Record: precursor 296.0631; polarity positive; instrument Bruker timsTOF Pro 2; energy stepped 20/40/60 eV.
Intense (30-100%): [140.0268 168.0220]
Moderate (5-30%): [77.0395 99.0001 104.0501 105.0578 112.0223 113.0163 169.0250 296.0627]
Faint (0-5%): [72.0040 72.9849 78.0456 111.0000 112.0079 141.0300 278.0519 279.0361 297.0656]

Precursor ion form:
[M+H]+
Neutral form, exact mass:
295.0546
Which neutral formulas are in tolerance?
C7H16ClF2N3O3S (-3.6 ppm), C13H14ClN3OS (+4.1 ppm), C11H16ClFNO3P (+6.1 ppm), C9H10N7O3P (-8.3 ppm); 51 CHNOPSFCl formulas within 10 ppm
Give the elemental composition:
C13H14ClN3OS
What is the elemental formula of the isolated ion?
C13H15ClN3OS+
Informative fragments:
77.0395 = phenyl
Which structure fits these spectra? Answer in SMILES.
CNc1ccc(Cl)c(C(=O)NCc2nc(C)cs2)c1
Compound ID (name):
2-chloro-N-[(4-methyl-1,3-thiazol-2-yl)methyl]-5-(methylamino)benzamide
